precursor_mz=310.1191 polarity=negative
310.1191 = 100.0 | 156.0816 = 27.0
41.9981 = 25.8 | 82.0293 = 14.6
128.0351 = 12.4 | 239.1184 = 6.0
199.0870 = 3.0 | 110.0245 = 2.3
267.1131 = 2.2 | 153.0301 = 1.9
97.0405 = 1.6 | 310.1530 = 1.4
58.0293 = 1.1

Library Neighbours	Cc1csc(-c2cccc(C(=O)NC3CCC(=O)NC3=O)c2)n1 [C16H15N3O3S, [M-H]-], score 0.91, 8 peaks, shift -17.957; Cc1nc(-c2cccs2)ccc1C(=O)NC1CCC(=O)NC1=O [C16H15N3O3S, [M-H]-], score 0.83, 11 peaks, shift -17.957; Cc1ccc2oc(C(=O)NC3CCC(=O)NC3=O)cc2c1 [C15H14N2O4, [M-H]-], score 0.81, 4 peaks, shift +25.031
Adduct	[M-H]-
Formula	C17H17N3O3
Groups	amide; imide; benzene ring; pyridine
Smiles	c1c(C)nc2ccc(C)cc2c1C(=O)NC1CCC(=O)NC1=O
Instrument	Orbitrap ID-X, MSn scans merged into one pseudo-MS2
Collision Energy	merged NCE 20/30/40/45/60
